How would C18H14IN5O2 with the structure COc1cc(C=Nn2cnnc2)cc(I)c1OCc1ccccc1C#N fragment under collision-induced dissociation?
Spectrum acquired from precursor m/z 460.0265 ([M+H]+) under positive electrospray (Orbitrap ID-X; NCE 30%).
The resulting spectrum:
70.0398 100 C2H4N3+
116.0494 27 C8H6N+
134.0600 6 C8H8NO+
204.0682 6
209.0835 4 C14H11NO+
221.0709 14
232.0630 4
247.9326 35
249.0656 31
263.0812 5 C16H11N2O2+
264.0890 12
274.9435 12
279.9228 8
358.9672 3 C15H8IN2O+
390.9933 6 C16H12IN2O2+
